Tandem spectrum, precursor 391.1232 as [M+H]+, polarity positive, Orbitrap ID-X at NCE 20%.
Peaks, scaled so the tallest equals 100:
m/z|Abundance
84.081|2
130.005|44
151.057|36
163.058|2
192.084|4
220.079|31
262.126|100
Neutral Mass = 390.1169
Precursor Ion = C20H24ClN2O2S+
Fragments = 262.126 C15H20NOS+; 220.079 C12H14NOS+; 192.084 C11H14NS+; 151.057 C9H11S+; 130.005 C5H5ClNO+
Diagnostic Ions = 84.081 = tetrahydropyridinium (piperidine type)
Formula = C20H23ClN2O2S
Rdbe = 10
Groups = amide; pyridine; piperidine; thiophene; aryl chloride
Smiles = O=C(N1CCC(Oc2ccncc2Cl)CC1)C1(c2cccs2)CCCC1
